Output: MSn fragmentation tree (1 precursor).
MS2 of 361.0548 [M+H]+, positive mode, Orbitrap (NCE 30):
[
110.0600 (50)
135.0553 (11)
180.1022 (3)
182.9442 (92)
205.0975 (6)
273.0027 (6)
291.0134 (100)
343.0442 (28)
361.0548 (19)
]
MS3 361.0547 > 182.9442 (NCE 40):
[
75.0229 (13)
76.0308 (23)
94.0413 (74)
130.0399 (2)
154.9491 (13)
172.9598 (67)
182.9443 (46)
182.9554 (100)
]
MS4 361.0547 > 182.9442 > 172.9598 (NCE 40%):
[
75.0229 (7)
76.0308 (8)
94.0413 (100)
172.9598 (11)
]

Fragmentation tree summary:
C17H18BrN2O2+ -(C10H14N2O)-> C7H4BrO+
Molecular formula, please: C17H17BrN2O2. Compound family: Benzenoids > Benzene and substituted derivatives > Anilides. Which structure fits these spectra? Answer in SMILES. CCCC(=O)Nc1cccc(NC(=O)c2ccccc2Br)c1.
